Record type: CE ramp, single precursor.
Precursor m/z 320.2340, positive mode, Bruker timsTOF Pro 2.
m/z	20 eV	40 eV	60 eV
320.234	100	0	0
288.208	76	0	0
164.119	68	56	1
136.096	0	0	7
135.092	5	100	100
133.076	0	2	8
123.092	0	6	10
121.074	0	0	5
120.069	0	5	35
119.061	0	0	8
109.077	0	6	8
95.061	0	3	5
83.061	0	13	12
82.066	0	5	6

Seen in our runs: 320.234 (C18H30N3O2+) tops the low-energy scan, 135.092 (C8H11N2+) tops the high-energy scan.
ADDUCT: [M+H]+
FRAGMENTS: 288.208 C17H26N3O+; 164.119 C9H14N3+; 135.092 C8H11N2+; 120.069 C7H8N2+; 83.061 C4H7N2+
FORMULA: C18H29N3O2
SMILES: COC1(c2nccn2C)CCN(C(=O)CC(C)(C)C2CC2)CC1
